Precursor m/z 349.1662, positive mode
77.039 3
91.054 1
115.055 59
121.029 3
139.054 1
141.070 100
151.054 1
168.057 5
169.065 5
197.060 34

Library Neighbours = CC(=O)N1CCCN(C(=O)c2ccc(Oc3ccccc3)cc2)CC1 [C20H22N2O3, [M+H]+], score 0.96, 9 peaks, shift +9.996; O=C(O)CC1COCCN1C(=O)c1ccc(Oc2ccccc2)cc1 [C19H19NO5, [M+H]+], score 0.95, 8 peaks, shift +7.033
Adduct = [M+H]+
Neutral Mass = 348.1586
Formula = C20H20N4O2
Fragments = 197.060 C13H9O2+; 169.065 C12H9O+; 141.070 C11H9+; 121.029 C7H5O2+
Smiles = CCc1nnc2n1CCN(C(=O)c1ccc(Oc3ccccc3)cc1)C2
Instrument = Bruker timsTOF Pro 2
Collision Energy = 60 eV
Ccs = 193.7
